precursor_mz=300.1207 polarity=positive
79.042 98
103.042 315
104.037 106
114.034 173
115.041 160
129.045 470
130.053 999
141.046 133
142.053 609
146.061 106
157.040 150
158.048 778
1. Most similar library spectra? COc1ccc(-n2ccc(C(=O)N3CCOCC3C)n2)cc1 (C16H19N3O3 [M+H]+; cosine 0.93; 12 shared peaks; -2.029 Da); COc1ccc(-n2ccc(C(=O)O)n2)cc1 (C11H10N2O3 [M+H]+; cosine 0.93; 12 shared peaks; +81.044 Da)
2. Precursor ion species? [M+H]+
3. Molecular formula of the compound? C13H13N7O2
4. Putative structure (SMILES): COc1ccc(-n2ccc(C(=O)NCc3nnn[nH]3)n2)cc1
5. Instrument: Bruker timsTOF Pro 2
6. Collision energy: 60 eV
7. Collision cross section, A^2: 173.8
